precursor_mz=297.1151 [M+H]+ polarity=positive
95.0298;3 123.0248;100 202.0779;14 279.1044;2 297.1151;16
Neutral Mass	296.1073
Formula	C16H13FN4O
Fragments	202.0779 C11H9FN3+; 123.0248 C7H4FO+
Groups	amide; benzene ring; pyridine; pyrazole; aryl fluoride
Smiles	Cc1cc(NC(=O)c2ccc(F)cc2)n(-c2ccccn2)n1
Name	4-fluoro-N-[3-methyl-1-(pyridin-2-yl)-1H-pyrazol-5-yl]benzamide
Instrument	Bruker timsTOF Pro 2
Collision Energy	20 eV
Ccs	168.2
